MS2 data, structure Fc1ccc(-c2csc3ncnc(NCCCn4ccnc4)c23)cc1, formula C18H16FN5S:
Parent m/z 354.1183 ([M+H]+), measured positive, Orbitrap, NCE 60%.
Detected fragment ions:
ABUNDANT, over 30%: 189.017 216.028 258.050 [C13H9FN3S+]. LESS ABUNDANT, 5 to 30%: 214.012 [C12H5FNS+] 231.039 [C12H8FN2S+] 241.023 [C13H6FN2S+] 286.081 [C15H13FN3S+]. LOW ABUNDANCE, up to 5%: 229.023 [C12H6FN2S+].
